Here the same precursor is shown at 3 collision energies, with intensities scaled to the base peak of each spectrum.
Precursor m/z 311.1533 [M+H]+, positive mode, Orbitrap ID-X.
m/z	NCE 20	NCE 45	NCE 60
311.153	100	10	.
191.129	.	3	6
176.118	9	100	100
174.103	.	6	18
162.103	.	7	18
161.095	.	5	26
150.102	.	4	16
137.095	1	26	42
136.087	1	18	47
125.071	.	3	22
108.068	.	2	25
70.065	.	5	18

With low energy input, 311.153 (C14H23N4O2S+) is the prominent product ion; with high energy input, 176.118 (C10H14N3+) is.
Formula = C14H22N4O2S
Smiles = Cc1cc(C)nc(N2CCC(N(C)S(=O)(=O)C3CC3)C2)n1
Name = N-[1-(4,6-dimethylpyrimidin-2-yl)pyrrolidin-3-yl]-N-methylcyclopropanesulfonamide
